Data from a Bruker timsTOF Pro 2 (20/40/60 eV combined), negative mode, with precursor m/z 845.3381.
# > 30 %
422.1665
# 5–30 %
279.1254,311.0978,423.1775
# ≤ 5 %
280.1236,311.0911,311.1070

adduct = [2M-H]-
fragments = 311.0978 C16H15N4OS-; 279.1254 C16H15N4O-
formula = C22H25N5O2S
rdbe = 13
smiles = O=C1CCC(CSc2nc3nn(-c4ccccc4)c(=O)c-3c3n2CCCCC3)CN1
